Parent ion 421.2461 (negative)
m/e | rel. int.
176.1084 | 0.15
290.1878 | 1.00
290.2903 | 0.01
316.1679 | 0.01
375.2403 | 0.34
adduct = [M+HCOO]-
neutral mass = 376.2474
candidate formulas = C13H32N10OS (-0.6 ppm), C20H32N4O3 (+1.2 ppm), C18H34F2N4S (+1.8 ppm), C17H33FN4O4 (-1.8 ppm), C25H32N2O (-9.5 ppm); 24 CHNOPSFCl formulas within 10 ppm
formula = C20H32N4O3
fragments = 375.2403 C20H31N4O3-, 290.1878 C16H24N3O2-, 176.1084 C11H14NO-
neutral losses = CH2O2 (formic acid from the adduct) to 375.2403
smiles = CCCNC(=O)NC(C)(C)C(=O)NCc1ccc(C(=O)N(C)C(C)C)cc1
instrument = Bruker timsTOF Pro 2
collision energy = stepped 20/40/60 eV
ccs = 202.8
